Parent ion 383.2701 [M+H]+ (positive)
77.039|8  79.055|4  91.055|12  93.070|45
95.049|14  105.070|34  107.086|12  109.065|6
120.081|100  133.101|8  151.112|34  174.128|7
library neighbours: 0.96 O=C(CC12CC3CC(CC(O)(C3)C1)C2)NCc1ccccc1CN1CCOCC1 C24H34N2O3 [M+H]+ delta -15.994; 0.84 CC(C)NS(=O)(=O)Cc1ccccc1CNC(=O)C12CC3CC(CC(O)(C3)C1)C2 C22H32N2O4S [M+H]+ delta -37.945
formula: C24H34N2O2
precursor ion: C24H35N2O2+
diagnostic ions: 91.055 = benzyl/tropylium; 77.039 = phenyl
groups: amide; alcohol; tertiary amine; benzene ring; pyrrolidine
smiles: O=C(CC12CC3CC(CC(O)(C3)C1)C2)NCc1ccccc1CN1CCCC1
name: 2-(3-hydroxyadamantan-1-yl)-N-({2-[(pyrrolidin-1-yl)methyl]phenyl}methyl)acetamide
instrument: Bruker timsTOF Pro 2
collision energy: 60 eV
ccs: 188.5
